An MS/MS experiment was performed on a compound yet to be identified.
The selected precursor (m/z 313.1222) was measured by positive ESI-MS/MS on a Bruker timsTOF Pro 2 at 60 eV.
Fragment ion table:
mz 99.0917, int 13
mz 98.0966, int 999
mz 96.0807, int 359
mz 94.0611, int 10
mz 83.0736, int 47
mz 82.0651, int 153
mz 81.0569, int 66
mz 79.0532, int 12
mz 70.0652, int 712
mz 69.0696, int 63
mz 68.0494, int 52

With [M+H]+ as the ion type, we get M = 313.1222 - 1.0073 = 312.1149.
Mass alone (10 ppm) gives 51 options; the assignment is C14H20N2O4S, error +1.7 ppm, RDBE 6.
Fragment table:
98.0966 C6H12N+, loss of C8H9NO4S
96.0807 C6H10N+, loss of C8H11NO4S
82.0651 C5H8N+, loss of C9H13NO4S
81.0569 C5H7N+, loss of C9H14NO4S
70.0652 C4H8N+, loss of C10H13NO4S
Structural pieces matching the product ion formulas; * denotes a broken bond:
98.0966 *C1CCN(C)CC1
96.0807 *C1CCN(C)CC1
82.0651 *C1CCN(*)CC1
81.0569 *C1CCN(*)CC1
Conclusion: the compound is CN1CCC(N(C)S(=O)(=O)c2cccc(C(=O)O)c2)CC1, formula C14H20N2O4S.
